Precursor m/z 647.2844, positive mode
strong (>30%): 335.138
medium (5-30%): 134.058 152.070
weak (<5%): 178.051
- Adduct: [2M+Na]+
- Neutral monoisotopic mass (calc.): 312.1474
- What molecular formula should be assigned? C18H20N2O3
- State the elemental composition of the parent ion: C36H40N4NaO6+
- Note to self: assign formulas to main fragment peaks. 152.070 C8H10NO2+; 134.058 C6H9NNaO+
- Identify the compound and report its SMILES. O=C(O)C1CCCN(C(=O)NCc2ccc3ccccc3c2)C1
- Molecule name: (3R)-1-{[(naphthalen-2-yl)methyl]carbamoyl}piperidine-3-carboxylic acid
- MS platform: Bruker timsTOF Pro 2
- CE: 60 eV
- CCS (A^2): 234.5
